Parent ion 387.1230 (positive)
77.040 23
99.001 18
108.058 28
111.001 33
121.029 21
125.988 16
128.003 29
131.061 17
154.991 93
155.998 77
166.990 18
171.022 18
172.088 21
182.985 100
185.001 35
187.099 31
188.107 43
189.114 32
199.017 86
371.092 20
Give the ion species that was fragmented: [M+H]+. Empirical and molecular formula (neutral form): C19H19ClN4O3. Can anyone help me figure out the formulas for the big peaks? 189.114 C10H13N4+, 185.001 C8H6ClO3+, 182.985 C8H4ClO3+, 172.088 C10H10N3+, 154.991 C7H4ClO2+, 121.029 C7H5O2+, 111.001 C6H4Cl+, 77.040 C6H5+. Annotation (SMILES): COc1cc(C(=O)Nc2cc(-c3n[nH]c(C)n3)ccc2C)cc(Cl)c1OC. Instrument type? Bruker timsTOF Pro 2. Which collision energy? 60 eV. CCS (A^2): 202.3.
